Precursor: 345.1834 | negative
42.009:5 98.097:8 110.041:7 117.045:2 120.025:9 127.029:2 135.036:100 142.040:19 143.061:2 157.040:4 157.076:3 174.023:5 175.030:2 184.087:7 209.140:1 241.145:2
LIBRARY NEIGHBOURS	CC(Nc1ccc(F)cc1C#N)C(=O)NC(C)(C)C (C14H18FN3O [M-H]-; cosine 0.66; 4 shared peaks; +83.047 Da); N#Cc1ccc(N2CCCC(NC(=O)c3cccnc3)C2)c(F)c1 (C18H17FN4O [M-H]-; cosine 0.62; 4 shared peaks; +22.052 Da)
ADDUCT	[M-H]-
NEUTRAL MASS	346.1917
FORMULA	C17H23FN6O
SMILES	CC(C)CN1CCN(C(=O)c2n[nH]nc2Nc2ccccc2F)CC1
INSTRUMENT	Orbitrap ID-X
COLLISION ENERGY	60% (normalized)
